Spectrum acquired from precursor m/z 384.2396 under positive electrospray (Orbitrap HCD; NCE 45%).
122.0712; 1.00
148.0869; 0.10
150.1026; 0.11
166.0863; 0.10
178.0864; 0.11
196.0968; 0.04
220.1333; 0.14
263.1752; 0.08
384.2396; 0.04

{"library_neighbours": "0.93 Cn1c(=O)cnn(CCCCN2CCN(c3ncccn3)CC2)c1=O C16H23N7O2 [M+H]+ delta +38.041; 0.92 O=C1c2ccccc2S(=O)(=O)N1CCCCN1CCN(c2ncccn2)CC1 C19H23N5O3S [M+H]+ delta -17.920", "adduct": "[M+H]+", "formula": "C21H29N5O2", "fragments": "220.1333 C13H18NO2+, 178.0864 C10H12NO2+, 166.0863 C9H12NO2+, 150.1026 C8H12N3+, 122.0712 C6H8N3+", "name": "Tandospirone", "smiles": "O=C1C2C3CCC(C3)C2C(=O)N1CCCCN1CCN(c2ncccn2)CC1"}
